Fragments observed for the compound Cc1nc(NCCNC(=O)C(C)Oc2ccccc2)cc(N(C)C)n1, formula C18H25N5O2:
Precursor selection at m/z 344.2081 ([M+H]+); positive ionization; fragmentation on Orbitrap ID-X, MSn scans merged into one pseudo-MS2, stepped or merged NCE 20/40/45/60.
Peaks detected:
95.060 | 26; 123.079 | 17; 152.105 | 26; 153.113 | 21; 165.113 | 48; 177.113 | 25; 179.129 | 26; 344.208 | 100
